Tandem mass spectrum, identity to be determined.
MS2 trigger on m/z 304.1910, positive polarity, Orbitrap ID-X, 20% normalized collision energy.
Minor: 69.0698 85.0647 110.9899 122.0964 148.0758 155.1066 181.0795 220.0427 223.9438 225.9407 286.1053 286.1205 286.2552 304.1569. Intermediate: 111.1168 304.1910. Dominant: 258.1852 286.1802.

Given [M+H]+, one obtains M = 304.1910 - 1.0073 = 303.1837 Da.
At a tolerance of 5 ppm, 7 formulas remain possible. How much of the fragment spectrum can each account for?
C18H25NO3 +0.9 ppm, 96%
C11H25N7OS -1.3 ppm, 68%
C8H23F2N7O3 +2.2 ppm, 82%
In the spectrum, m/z 155.1066 is attributed to C9H15O2+ from C18H25NO3, which C8H23F2N7O3 cannot reproduce.
Note: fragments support C18H25NO3 best. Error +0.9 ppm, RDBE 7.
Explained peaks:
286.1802 C18H24NO2+, loss of water (H2O)
258.1852 C17H24NO+, loss of formic acid (or H2O + CO) (CH2O2)
111.1168 C8H15+, loss of C10H11NO3
The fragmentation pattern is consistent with Cc1ccc(NC(=O)C2CCC(C)(C(=O)O)C2(C)C)cc1C, formula C18H25NO3.
